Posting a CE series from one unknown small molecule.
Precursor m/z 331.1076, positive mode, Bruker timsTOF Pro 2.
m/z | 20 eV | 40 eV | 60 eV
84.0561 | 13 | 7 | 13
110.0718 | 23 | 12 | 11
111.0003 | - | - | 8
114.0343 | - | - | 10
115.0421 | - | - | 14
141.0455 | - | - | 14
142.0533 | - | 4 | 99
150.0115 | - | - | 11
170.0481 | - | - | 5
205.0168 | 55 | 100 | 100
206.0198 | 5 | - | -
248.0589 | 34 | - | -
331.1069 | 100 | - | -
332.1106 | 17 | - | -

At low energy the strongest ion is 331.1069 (C15H16ClN6O+), but at high energy 205.0168 (C10H6ClN2O+) outgrows it.
- Which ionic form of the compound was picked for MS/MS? [M+H]+
- What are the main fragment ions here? 248.0589 C12H11ClN3O+; 205.0168 C10H6ClN2O+; 142.0533 C9H6N2+; 141.0455 C9H5N2+; 110.0718 C5H8N3+; 84.0561 C3H6N3+
- Determine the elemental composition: C15H15ClN6O
- SMILES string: CC(NC(=O)c1ccn(-c2ccccc2Cl)n1)c1nncn1C
